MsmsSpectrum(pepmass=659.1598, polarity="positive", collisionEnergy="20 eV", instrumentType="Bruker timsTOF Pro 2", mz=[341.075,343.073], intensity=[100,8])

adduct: [2M+Na]+
neutral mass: 318.0850
formula: C13H16F2N2O3S
